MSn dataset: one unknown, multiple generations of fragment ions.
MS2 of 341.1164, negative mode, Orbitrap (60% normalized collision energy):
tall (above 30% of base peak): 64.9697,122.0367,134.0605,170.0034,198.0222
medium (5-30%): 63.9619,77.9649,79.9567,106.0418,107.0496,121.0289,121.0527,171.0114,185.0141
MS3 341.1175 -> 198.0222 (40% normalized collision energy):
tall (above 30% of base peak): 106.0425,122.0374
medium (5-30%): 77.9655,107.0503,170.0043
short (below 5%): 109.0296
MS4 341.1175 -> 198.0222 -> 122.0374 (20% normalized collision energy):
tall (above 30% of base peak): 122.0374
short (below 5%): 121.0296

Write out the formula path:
C15H21N2O5S- -(C7H13NO2)-> C8H8NO3S-
{"adduct": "[M-H]-", "formula": "C15H22N2O5S", "smiles": "C1CN(CC(=O)O)CCCN1S(=O)(=O)c1ccc(OC)c(C)c1"}
